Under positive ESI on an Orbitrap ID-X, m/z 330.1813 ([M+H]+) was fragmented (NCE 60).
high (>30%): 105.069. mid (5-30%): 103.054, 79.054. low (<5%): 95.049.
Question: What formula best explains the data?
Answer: C18H23N3O3
Question: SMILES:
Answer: Cc1ccccc1CNC1CC(Cn2cc(C(=O)O)cn2)CC1O
